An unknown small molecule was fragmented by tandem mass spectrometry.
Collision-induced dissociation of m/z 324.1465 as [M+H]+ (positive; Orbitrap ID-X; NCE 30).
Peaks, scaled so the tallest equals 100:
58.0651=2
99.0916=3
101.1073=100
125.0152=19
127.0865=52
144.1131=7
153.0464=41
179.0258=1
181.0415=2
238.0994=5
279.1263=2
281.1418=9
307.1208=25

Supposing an [M+H]+ ion, M works out to 324.1465 - 1.0073 = 323.1392 Da.
Accurate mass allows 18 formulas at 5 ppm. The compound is C16H22ClN3O2 (-2.6 ppm, 7 rings plus double bonds).
So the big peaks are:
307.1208 C16H20ClN2O2+, loss of ammonia (H3N)
153.0464 C9H10Cl+, loss of C7H13N3O2
127.0865 C6H11N2O+, loss of C10H12ClNO
125.0152 C7H6Cl+, loss of C9H17N3O2; chlorobenzyl
101.1073 C5H13N2+, loss of C11H10ClNO2
Our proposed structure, CC(Cc1cccc(Cl)c1)C(=O)N1CCCN(C(N)=O)CC1, matches the formula C16H22ClN3O2.
